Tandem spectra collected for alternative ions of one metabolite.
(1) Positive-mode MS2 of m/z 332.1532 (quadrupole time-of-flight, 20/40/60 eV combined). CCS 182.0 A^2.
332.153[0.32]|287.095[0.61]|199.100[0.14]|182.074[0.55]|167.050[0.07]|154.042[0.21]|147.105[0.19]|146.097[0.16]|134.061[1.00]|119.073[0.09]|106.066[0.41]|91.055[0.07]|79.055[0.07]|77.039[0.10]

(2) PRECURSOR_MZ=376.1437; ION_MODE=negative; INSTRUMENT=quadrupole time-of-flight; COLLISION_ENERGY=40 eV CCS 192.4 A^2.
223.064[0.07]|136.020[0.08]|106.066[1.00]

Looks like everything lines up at 331.1459 from 332.1532 as [M+H]+; 331.1455 from 376.1437 as [M+HCOO]- neutral.
{"formula": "C18H22ClN3O", "fragments": "from the [M+HCOO]- precursor, 223.064 C11H12ClN2O-, 106.066 C7H8N-", "smiles": "Cc1ccc(CC(=O)NC(CN(C)C)c2ccc(Cl)cc2)cn1"}
